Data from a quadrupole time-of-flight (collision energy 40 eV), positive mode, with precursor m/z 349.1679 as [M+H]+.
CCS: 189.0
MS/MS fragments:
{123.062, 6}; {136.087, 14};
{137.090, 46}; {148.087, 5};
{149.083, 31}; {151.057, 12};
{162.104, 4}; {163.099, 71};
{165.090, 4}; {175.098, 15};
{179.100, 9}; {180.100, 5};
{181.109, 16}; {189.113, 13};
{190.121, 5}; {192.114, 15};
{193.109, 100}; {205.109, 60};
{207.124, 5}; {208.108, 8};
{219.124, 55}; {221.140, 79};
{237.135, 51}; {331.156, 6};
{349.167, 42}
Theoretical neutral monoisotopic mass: 348.1598. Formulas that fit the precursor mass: C17H21FN4O3 (+2.5 ppm), C17H29FO2S2 (+3.8 ppm), C11H22FN8O2P (+5.4 ppm), C16H29ClN2O2S (-9.2 ppm); 58 CHNOPSFCl formulas within 10 ppm. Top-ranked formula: C17H21FN4O3. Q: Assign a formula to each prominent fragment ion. 237.135 C11H17N4O2+, 221.140 C11H17N4O+, 219.124 C11H15N4O+, 205.109 C10H13N4O+, 193.109 C9H13N4O+. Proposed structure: OC(CNc1cc(N2CCOCC2)ncn1)COc1ccc(F)cc1.
